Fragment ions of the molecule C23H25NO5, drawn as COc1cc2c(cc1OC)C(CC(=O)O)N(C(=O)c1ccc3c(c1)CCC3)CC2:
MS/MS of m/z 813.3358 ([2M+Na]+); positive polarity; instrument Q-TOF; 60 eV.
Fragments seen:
strong (>30%): 374.1734 418.1633
medium (5-30%): 214.0844 227.0685 185.0589 192.1031 145.0655
weak (<5%): 336.1578
